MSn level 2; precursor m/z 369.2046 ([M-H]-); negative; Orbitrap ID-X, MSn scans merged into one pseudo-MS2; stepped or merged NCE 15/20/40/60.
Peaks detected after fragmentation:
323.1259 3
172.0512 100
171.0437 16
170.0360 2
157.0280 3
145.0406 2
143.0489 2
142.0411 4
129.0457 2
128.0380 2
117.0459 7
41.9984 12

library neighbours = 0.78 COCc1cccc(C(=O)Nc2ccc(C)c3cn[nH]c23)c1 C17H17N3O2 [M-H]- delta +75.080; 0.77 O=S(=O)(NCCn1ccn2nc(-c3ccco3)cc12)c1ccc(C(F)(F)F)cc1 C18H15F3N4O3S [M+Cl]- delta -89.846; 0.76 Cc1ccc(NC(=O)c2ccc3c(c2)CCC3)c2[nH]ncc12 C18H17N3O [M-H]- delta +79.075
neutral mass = 370.2117
candidate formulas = C10H28FN10O2P (+0.1 ppm), C19H26N6O2 (+0.4 ppm), C16H27FN6O3 (-2.7 ppm), C18H36ClFO2S (+2.8 ppm), C18H30N2O6 (+4.0 ppm); 25 CHNOPSFCl formulas within 5 ppm
formula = C19H26N6O2
smiles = CCN1CCN(C2CCN(C(=O)Nc3ccc(C)c4cn[nH]c34)CC2)C1=O
